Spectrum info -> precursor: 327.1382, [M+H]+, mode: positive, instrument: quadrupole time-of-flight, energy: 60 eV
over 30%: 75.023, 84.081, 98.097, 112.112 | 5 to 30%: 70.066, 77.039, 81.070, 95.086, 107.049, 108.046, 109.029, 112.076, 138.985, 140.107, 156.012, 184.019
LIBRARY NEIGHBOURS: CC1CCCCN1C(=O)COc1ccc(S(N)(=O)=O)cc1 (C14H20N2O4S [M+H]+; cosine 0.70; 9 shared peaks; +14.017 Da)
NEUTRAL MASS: 326.1300
CANDIDATE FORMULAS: C13H16F2N6O2 (+2.0 ppm), C15H22N2O4S (+2.7 ppm), C14H27ClO4S (-2.9 ppm), C13H24FO6P (+4.5 ppm), C9H23N6O3PS (+5.9 ppm); 54 CHNOPSFCl formulas within 10 ppm
FORMULA: C15H22N2O4S
SMILES: CC1CCCC(C)N1C(=O)COc1ccc(S(N)(=O)=O)cc1
